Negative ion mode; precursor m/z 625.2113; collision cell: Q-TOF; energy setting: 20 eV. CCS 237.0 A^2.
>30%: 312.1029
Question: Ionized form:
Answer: [2M-H]-
Question: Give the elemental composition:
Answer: C13H19N3O4S
